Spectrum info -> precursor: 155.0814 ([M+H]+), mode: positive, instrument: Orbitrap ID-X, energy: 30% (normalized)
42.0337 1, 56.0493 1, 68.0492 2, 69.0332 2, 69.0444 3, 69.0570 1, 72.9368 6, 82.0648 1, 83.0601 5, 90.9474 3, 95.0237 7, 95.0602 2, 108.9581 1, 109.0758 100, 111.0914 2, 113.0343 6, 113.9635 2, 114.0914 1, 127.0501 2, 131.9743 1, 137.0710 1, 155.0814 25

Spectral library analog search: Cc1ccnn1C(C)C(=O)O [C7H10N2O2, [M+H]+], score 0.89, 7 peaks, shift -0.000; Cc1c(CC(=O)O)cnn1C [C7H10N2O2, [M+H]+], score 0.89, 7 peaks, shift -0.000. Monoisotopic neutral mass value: 154.0742. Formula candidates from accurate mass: C7H10N2O2 (-0.7 ppm). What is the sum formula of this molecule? C7H10N2O2. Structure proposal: Cc1n[nH]c(C)c1CC(=O)O.
